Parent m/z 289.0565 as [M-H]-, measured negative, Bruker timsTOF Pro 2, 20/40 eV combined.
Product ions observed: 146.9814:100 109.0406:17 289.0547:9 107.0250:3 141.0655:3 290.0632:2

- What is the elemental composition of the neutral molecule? C12H13ClF2N2O2
- SMILES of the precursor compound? COC1CNCC1NC(=O)c1cc(F)c(F)cc1Cl
